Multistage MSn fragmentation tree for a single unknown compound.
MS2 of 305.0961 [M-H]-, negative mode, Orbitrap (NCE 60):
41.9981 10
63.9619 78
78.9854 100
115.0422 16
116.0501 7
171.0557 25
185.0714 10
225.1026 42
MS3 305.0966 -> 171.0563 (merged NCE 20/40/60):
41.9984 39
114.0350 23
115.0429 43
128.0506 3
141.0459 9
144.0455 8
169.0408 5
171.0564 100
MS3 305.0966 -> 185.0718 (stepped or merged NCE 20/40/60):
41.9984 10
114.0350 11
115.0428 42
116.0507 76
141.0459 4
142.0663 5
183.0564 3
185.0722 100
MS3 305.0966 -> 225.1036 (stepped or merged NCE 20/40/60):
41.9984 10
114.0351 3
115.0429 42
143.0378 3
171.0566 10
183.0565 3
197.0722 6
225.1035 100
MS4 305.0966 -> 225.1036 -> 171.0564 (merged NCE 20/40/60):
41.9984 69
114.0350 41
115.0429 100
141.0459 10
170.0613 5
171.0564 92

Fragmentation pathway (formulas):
C15H17N2O3S- -(C5H10O2S)-> C10H7N2O-
C15H17N2O3S- -(C4H8O2S)-> C11H9N2O-
C15H17N2O3S- -(CH4O2S)-> C14H13N2O- -(C4H6)-> C10H7N2O-
Provide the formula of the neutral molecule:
C15H18N2O3S
Proposed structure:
CS(=O)(=O)C1CCCN(C(=O)c2ccc3cc[nH]c3c2)C1
